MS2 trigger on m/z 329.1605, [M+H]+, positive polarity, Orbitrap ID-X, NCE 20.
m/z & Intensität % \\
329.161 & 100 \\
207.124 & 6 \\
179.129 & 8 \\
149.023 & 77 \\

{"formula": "C17H20N4O3", "smiles": "CCn1cnnc1C1CCN(C(=O)c2ccc3c(c2)OCO3)CC1"}
